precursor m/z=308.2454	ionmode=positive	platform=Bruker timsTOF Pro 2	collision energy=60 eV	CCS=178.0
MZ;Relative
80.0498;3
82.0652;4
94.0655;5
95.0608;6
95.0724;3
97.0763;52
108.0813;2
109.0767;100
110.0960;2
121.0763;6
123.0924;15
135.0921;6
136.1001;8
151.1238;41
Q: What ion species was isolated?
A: [M+H]+
Q: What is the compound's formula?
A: C16H29N5O
Q: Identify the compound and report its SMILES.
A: CN(C)C(=O)N1CCN(Cc2cn(C)nc2C(C)(C)C)CC1
Q: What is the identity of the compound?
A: 4-[(3-tert-butyl-1-methyl-1H-pyrazol-4-yl)methyl]-N,N-dimethylpiperazine-1-carboxamide
